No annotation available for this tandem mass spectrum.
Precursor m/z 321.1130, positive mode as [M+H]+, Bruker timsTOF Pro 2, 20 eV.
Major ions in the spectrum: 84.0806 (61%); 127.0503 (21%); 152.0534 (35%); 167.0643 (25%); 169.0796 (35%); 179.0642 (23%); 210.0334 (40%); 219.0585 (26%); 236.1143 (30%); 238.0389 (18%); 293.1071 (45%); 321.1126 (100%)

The [M+H]+ assignment implies a neutral mass of 321.1130 - 1.0073 = 320.1057 Da.
At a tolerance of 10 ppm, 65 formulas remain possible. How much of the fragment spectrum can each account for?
C13H16N6O2S +0.6 ppm, 100%
C10H17FN6O3S -3.0 ppm, 95%
C8H17ClN10S +3.2 ppm, 77%
C11H21N4O3PS -4.6 ppm, 79%
On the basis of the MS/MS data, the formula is C13H16N6O2S (+0.6 ppm; 9 rings and double bonds).
Annotated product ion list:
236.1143 C10H14N5O2+, loss of C3H3NS
169.0796 C8H13N2S+, loss of C5H4N4O2
167.0643 C8H11N2S+, loss of C5H6N4O2
152.0534 C8H10NS+, loss of C5H7N5O2
84.0806 C5H10N+, loss of C8H7N5O2S; tetrahydropyridinium (piperidine type)
Our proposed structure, NC(=O)Cn1cc(C(=O)N2CCCCC2c2nccs2)nn1, matches the formula C13H16N6O2S.
